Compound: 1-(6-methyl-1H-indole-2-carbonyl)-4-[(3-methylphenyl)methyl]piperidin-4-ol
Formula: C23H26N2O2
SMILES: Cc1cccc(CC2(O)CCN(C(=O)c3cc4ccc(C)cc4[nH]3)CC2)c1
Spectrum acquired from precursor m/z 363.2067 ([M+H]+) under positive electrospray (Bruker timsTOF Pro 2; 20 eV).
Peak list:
HIGH, > 30 % at m/z 345.197 / 214.123 / 158.061.
MID, 5–30 % at m/z 188.144 / 363.207 / 171.118 / 144.081 / 206.154.
Ion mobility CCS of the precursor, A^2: 198.0
